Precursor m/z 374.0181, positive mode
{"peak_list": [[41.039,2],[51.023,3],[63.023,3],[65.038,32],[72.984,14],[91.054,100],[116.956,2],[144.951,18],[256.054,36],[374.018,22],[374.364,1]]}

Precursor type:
[M+H]+
From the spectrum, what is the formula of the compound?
C17H12ClN3OS2
Structural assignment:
N#Cc1c(NCc2ccccc2)sc(C(=O)c2ccc(Cl)s2)c1N
Instrument:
Orbitrap ID-X, MSn scans merged into one pseudo-MS2
Which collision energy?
NCE 20/30/40/60 merged
